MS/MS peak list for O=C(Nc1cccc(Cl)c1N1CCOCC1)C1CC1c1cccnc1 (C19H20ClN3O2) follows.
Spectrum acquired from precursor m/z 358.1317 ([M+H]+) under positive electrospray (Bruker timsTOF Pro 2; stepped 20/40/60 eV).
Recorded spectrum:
big peaks (above 30% of base peak): m/z 91.054 [C7H7+],118.066 [C8H8N+],146.061 [C9H8NO+],358.132 [C19H21ClN3O2+]
mid-size peaks (5-30%): m/z 117.058 [C8H7N+],119.063
Ion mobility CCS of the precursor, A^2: 193.9
